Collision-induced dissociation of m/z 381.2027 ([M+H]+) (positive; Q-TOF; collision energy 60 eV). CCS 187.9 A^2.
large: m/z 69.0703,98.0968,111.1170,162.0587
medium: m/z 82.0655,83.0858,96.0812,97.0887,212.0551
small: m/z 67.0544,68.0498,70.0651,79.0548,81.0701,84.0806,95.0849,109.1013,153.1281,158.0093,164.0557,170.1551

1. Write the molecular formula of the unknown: C17H30F2N2O3S
2. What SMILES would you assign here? C1(CC(=O)NCC2CCN(S(=O)(=O)C(F)F)CC2)CCCCC1(C)C
